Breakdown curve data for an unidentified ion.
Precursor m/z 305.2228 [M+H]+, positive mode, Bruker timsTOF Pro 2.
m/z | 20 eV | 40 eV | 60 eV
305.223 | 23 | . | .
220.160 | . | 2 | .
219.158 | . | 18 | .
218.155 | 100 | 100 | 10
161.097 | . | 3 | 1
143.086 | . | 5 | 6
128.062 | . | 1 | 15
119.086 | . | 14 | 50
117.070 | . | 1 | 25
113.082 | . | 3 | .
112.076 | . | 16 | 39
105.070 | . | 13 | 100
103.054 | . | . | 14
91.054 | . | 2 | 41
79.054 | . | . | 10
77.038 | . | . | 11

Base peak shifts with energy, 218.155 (C14H20NO+) first, then 105.070 (C8H9+) at the top of the ramp.
- Identify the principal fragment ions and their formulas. 218.155 C14H20NO+, 128.062 C10H8+, 119.086 C9H11+, 117.070 C9H9+, 112.076 C6H10NO+, 105.070 C8H9+, 103.054 C8H7+, 91.054 C7H7+
- What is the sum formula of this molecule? C18H28N2O2
- Report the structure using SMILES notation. Cc1ccc(CCCC(=O)N(C)CCN2CCOCC2)cc1
